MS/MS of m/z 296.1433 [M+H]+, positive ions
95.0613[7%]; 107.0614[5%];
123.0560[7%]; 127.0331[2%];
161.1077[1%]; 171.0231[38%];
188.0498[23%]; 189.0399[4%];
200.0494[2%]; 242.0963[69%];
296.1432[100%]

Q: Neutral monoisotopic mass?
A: 295.1354
Q: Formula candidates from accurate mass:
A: C14H21N3O2S (+2.0 ppm), C9H16F3N7O (-2.8 ppm), C11H19F6NO (-3.6 ppm), C15H22NO3P (+7.8 ppm); 22 CHNOPSFCl formulas within 10 ppm
Q: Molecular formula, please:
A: C14H21N3O2S
Q: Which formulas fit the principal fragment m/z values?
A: 242.0963 C10H16N3O2S+, 107.0614 C6H7N2+, 95.0613 C5H7N2+
Q: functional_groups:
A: sulfonamide, imidazole
Q: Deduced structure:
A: C1CCC1N(C1CCC1)S(=O)(=O)c1cnc2n1CCC2
Q: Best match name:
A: N,N-dicyclobutyl-5H,6H,7H-pyrrolo[1,2-a]imidazole-3-sulfonamide
Q: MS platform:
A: Bruker timsTOF Pro 2
Q: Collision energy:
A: stepped 20/40/60 eV
Q: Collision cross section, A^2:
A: 170.8
